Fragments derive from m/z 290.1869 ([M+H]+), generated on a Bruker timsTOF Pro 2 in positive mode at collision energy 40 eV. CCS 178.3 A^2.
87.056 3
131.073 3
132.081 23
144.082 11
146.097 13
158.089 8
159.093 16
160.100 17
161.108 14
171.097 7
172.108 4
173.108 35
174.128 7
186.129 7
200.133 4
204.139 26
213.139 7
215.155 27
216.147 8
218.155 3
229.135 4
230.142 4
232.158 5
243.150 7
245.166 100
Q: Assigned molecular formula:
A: C16H23N3O2
Q: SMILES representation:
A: CC1(CNc2ccc3c(c2)CN(CC(N)=O)CC3)COC1
